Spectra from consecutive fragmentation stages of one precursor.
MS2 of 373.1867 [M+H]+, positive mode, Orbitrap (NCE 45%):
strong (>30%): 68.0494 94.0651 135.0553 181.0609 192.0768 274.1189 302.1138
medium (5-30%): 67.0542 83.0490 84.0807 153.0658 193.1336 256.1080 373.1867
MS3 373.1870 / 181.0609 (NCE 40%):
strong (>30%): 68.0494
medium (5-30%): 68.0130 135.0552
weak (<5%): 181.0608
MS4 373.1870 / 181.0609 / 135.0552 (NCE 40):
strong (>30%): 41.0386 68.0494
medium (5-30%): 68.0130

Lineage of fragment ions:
C19H25N4O4+, minus C11H16N2O gives C8H9N2O3+, minus CH2O2 gives C7H7N2O+
1. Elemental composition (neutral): C19H24N4O4
2. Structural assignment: O=C(c1cc(=O)[nH]c(C2CC2)n1)N1CC2COCC2(C(=O)N2CCCC2)C1
